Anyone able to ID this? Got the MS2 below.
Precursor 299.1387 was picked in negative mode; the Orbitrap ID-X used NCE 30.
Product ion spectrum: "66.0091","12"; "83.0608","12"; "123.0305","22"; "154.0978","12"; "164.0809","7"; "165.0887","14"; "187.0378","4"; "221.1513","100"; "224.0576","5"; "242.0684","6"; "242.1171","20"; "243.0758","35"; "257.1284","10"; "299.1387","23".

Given [M-H]-, one obtains M = 299.1387 + 1.0073 = 300.1460 Da.
Mass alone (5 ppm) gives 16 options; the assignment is C12H21ClN6O, error -1.9 ppm, RDBE 5.
Annotated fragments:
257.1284 C10H18ClN6-, loss of ketene (C2H2O)
243.0758 C8H12ClN6O-, loss of butene (C4H8)
242.1171 C10H17ClN5-, loss of C2H3NO
242.0684 C8H11ClN6O-, loss of C4H9
221.1513 C10H17N6-, loss of C2H3ClO
165.0887 C6H9N6-, loss of C6H11ClO
164.0809 C6H8N6-, loss of C6H12ClO
83.0608 C4H7N2-, loss of C8H13ClN4O
Substructure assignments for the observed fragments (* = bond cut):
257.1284 *NN(CCCC)c1nc(Cl)nc(NC(C)C)n1
243.0758 *N(NC(C)=O)c1nc(Cl)nc(NC(C)C)n1
242.1171 *N(CCCC)c1nc(Cl)nc(NC(C)C)n1
242.0684 *N(NC(C)=O)c1nc(Cl)nc(NC(C)C)n1
Verdict: N(c1nc(Cl)nc(N(CCCC)NC(C)=O)n1)C(C)C (formula C12H21ClN6O).
